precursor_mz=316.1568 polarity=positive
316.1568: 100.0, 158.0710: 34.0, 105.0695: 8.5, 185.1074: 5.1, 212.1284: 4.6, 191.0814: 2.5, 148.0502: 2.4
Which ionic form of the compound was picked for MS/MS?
[M+H]+
Molecule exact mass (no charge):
315.1484
State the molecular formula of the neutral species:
C19H17N5
Any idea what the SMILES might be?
N#Cc1ccnc(N2CC(n3c(C4CC4)nc4ccccc43)C2)c1
Which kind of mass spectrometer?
Orbitrap ID-X
Which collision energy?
NCE 20
